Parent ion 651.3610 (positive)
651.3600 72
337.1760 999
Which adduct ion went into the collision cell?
[2M+Na]+
Exact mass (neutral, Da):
314.1855
What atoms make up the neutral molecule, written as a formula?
C16H22N6O
MS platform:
Bruker timsTOF Pro 2
Energy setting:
20 eV
CCS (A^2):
262.3
